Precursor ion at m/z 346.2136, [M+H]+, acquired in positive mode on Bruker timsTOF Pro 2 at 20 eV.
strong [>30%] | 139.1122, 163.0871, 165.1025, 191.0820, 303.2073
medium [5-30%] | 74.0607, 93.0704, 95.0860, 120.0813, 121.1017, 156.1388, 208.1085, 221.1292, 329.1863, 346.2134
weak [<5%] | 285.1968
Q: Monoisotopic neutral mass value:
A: 345.2052
Q: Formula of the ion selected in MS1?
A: C19H28N3O3+
Q: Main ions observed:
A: 303.2073 C18H27N2O2+; 208.1085 C10H14N3O2+; 191.0820 C10H11N2O2+; 165.1025 C9H13N2O+; 163.0871 C9H11N2O+; 156.1388 C9H18NO+; 139.1122 C9H15O+; 120.0813 C8H10N+
Q: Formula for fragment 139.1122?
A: C9H15O+
Q: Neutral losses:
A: CHNO (isocyanic acid) to 303.2073
Q: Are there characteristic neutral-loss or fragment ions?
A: 120.0813 = phenylalanine immonium
Q: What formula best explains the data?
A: C19H27N3O3
Q: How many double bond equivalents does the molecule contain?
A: 8
Q: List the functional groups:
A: amide; urea; benzene ring
Q: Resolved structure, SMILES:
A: NC(=O)NC(Cc1ccccc1)C(=O)NC1CCOC2(CCCC2)C1
